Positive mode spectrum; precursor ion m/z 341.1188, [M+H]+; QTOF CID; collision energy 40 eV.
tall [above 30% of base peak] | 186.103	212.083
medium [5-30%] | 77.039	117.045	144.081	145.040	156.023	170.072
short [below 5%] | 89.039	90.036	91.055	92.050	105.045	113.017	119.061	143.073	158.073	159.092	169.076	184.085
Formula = C16H16N6OS
Smiles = CCc1nnc(NC(=O)c2nc(C3CC3)n(-c3ccccc3)n2)s1
